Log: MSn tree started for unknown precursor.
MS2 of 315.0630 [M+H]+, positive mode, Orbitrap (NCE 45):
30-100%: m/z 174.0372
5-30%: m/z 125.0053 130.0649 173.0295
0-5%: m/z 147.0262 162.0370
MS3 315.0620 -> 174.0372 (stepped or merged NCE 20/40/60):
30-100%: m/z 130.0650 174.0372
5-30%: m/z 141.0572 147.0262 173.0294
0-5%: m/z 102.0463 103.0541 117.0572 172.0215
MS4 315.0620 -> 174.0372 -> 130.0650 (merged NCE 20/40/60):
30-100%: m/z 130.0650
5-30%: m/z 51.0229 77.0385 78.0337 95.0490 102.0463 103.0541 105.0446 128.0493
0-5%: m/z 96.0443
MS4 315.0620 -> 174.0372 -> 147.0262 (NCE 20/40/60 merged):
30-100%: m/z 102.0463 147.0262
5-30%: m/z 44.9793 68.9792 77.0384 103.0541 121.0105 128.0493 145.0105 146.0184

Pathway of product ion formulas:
C16H15N2OS2+ -(C6H7NOS)-> C10H8NS+ -(CS)-> C9H8N+
C16H15N2OS2+ -(C6H7NOS)-> C10H8NS+ -(CHN)-> C9H7S+
Give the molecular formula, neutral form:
C16H14N2OS2
Tentative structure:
Cc1csc(C(=O)NCc2cccnc2-c2cccs2)c1
